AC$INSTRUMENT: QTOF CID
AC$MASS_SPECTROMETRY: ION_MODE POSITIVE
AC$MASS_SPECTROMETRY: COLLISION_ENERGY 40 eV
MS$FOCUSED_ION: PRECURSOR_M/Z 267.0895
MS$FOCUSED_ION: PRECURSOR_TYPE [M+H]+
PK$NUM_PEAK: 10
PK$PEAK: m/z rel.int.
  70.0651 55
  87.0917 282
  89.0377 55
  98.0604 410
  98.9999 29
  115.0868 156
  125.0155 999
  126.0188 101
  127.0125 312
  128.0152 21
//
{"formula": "C13H15ClN2O2", "fragments": "125.0155 C7H6Cl+; 98.0604 C5H8NO+; 87.0917 C4H11N2+", "name": "2-(3-chlorophenyl)-N-(3-methyl-2-oxopyrrolidin-3-yl)acetamide", "smiles": "CC1(NC(=O)Cc2cccc(Cl)c2)CCNC1=O"}
